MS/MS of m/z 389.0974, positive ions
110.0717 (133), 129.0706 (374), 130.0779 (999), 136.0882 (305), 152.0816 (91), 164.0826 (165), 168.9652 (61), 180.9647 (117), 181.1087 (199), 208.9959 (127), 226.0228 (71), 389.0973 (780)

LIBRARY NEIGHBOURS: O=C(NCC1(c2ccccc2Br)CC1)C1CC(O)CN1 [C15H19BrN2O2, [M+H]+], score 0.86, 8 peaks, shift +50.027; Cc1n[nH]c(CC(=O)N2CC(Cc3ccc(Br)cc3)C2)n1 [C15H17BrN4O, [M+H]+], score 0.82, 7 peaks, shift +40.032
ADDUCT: [M+H]+
FORMULA: C18H21BrN4O
FRAGMENTS: 208.9959 C10H10Br+; 181.1087 C8H13N4O+; 180.9647 C8H6Br+; 164.0826 C8H10N3O+; 136.0882 C7H10N3+; 130.0779 C10H10+; 129.0706 C10H9+; 110.0717 C5H8N3+
SMILES: c1cccc(C2(CNC(=O)C3CCc4nnc(C)n4C3)CC2)c1Br
NAME: N-{[1-(2-bromophenyl)cyclopropyl]methyl}-3-methyl-5H,6H,7H,8H-[1,2,4]triazolo[4,3-a]pyridine-6-carboxamide
INSTRUMENT: Bruker timsTOF Pro 2
COLLISION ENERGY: 40 eV
CCS: 181.2
